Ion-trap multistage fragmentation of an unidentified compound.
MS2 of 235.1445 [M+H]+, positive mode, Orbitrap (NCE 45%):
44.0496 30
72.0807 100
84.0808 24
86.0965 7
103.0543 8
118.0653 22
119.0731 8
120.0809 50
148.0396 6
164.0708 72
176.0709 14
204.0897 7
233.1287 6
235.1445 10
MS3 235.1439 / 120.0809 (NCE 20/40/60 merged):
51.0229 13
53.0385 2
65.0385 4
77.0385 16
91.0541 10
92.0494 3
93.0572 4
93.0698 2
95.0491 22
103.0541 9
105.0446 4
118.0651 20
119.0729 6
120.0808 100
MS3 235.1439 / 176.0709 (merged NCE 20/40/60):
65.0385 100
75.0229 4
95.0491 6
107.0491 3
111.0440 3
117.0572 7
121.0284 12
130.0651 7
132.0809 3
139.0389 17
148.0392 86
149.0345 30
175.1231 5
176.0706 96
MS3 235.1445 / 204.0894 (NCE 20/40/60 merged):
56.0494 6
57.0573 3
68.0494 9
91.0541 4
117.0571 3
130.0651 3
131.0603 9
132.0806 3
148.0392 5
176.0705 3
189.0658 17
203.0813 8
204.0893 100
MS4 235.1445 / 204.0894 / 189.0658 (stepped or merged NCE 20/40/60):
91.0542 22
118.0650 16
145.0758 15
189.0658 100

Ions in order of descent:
C13H19N2O2+, minus C5H9NO2 gives C8H10N+
C13H19N2O2+, minus C3H9N gives C10H10NO2+
C13H19N2O2+, minus C2H7 gives C11H12N2O2+, minus CH3 gives C10H9N2O2+
Q: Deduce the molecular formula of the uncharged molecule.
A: C13H18N2O2
Q: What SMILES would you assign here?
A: CCN1CCN(c2ccc(C(=O)O)cc2)CC1
Q: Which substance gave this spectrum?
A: 4-(4-ETHYLPIPERAZIN-1-YL)BENZOIC ACID
